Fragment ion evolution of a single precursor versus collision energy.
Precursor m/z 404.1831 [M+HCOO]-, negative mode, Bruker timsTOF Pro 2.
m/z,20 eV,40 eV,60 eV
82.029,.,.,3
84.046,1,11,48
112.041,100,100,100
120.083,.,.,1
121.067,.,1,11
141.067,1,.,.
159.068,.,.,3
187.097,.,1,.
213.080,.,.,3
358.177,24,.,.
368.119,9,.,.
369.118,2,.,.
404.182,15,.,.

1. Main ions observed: 358.177 C19H24N3O4-, 121.067 C8H9O-, 112.041 C5H6NO2-, 84.046 C4H6NO-
2. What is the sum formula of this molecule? C19H25N3O4
3. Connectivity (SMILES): CNC(=O)C1CC(=O)N(C2CN(C(=O)COc3ccc(C)cc3C)C2)C1
4. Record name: 1-{1-[2-(2,4-dimethylphenoxy)acetyl]azetidin-3-yl}-N-methyl-5-oxopyrrolidine-3-carboxamide
